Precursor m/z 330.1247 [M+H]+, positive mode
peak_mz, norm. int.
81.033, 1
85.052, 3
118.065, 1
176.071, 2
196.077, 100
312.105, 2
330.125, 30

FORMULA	C17H16FN3O3
FRAGMENTS	196.077 C10H11FNO2+
SMILES	O=C(COc1ccccc1F)NCCn1cc(-c2ccoc2)cn1
INSTRUMENT	Orbitrap ID-X
COLLISION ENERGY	20% (normalized)
